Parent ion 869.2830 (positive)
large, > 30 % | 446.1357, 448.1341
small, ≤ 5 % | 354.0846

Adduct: [2M+Na]+
Formula: C22H22ClN5O2
Instrument: Bruker timsTOF Pro 2
Collision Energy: stepped 20/40/60 eV
Ccs: 283.1
